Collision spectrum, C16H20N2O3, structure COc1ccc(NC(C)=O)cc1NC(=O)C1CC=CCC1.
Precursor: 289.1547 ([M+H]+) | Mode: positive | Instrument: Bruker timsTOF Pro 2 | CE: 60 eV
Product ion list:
STRONG [above 30% of base peak]: 79.054 [C6H7+], 81.070 [C6H9+], 107.061 [C6H7N2+], 108.068 [C6H8N2+], 124.064 | MEDIUM [5-30%]: 77.039 [C6H5+], 80.052, 108.045 [C6H6NO+], 122.060 [C7H8NO+], 123.055, 139.087 [C7H11N2O+], 150.043
Ion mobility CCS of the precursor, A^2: 168.0
